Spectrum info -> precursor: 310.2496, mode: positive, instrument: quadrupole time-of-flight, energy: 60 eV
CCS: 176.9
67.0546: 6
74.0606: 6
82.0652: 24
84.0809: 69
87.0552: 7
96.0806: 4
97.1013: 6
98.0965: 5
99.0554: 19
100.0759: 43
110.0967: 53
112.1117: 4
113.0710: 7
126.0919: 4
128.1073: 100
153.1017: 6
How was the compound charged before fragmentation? [M+H]+. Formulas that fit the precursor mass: C10H31N9S (0.0 ppm), C14H32FN3O3 (-1.4 ppm), C17H31N3O2 (+2.3 ppm), C12H32ClN7 (+5.0 ppm); 6 CHNOPSFCl formulas within 10 ppm. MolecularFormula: C17H31N3O2. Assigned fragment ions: 128.1073 C7H14NO+, 110.0967 C7H12N+, 100.0759 C5H10NO+, 84.0809 C5H10N+, 82.0652 C5H8N+. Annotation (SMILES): O=C1NCCN1C1CCCN(CCOC2CCCCCC2)C1.
